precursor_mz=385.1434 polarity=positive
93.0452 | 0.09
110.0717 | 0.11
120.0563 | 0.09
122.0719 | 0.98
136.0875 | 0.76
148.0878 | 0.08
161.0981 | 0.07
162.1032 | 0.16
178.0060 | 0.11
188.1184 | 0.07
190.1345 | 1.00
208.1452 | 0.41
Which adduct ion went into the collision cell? [M+H]+. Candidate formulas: C20H21ClN4O2 (+2.1 ppm), C26H21FS (+3.4 ppm), C25H21ClN2 (-8.3 ppm), C22H24O4S (-8.9 ppm), C13H25F4O6P (+9.5 ppm); 127 CHNOPSFCl formulas within 10 ppm. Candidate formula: C20H21ClN4O2. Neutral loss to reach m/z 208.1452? C9H4ClNO. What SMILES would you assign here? O=C(Nc1cccnc1N1CCC(CO)CC1)c1cc2ccc(Cl)cc2[nH]1. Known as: 6-chloro-N-{2-[4-(hydroxymethyl)piperidin-1-yl]pyridin-3-yl}-1H-indole-2-carboxamide. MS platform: Bruker timsTOF Pro 2. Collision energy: 40 eV. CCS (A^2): 195.1.
